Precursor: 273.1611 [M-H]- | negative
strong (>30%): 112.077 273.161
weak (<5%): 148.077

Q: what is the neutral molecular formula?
C16H22N2O2
What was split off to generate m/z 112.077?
C10H11NO
Output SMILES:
CCNC(=O)c1ccc(CNC(=O)C2CC2(C)C)cc1
Instrument:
Bruker timsTOF Pro 2
Collision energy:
20 eV
CCS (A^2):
180.4
